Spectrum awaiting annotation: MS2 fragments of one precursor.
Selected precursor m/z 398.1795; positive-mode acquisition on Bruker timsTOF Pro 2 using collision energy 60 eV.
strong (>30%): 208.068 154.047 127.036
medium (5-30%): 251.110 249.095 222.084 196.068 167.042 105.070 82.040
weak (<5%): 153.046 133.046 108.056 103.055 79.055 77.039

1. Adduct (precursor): [M+H]+
2. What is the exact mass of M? 397.1714
3. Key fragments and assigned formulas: 251.110 C12H13F2N4+; 249.095 C12H11F2N4+; 222.084 C11H10F2N3+; 208.068 C10H8F2N3+; 196.068 C9H8F2N3+; 127.036 C7H5F2+; 105.070 C8H9+; 82.040 C3H4N3+
4. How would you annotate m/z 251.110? C12H13F2N4+
5. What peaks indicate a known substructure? 77.039 = phenyl
6. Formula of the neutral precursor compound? C21H21F2N5O
7. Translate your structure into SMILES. O=C(NCCc1ccccc1)N1CCn2c(Cc3cccc(F)c3F)nnc2C1
8. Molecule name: 3-[(2,3-difluorophenyl)methyl]-N-(2-phenylethyl)-5H,6H,7H,8H-[1,2,4]triazolo[4,3-a]pyrazine-7-carboxamide
